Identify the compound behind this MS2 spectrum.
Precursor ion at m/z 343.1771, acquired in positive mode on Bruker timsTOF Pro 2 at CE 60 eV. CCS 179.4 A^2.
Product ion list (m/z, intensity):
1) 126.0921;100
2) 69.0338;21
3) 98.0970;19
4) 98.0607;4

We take [M+H]+, so the intact neutral weighs 343.1771 - 1.0073 = 342.1698 Da.
The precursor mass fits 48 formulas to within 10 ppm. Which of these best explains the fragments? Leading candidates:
C11H22N10OS -0.2 ppm, 100%
C15H23FN4O4 -1.5 ppm, 100%
C18H22N4O3 +1.8 ppm, 100%
C16H27N2O4P -3.0 ppm, 100%
Rather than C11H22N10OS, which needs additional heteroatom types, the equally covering C18H22N4O3 is selected (+1.8 ppm, RDBE 10).
My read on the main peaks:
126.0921 C7H12NO+, loss of C11H11N3O2
98.0970 C6H12N+, loss of C12H11N3O3
98.0607 C5H8NO+, loss of C13H15N3O2
69.0338 C4H5O+, loss of C14H18N4O2
Annotated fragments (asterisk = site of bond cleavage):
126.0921 *C(CC)N1CCCC1=O
ID: CCC(C(=O)NCc1noc(-c2ccccc2C)n1)N1CCCC1=O  FORMULA: C18H22N4O3
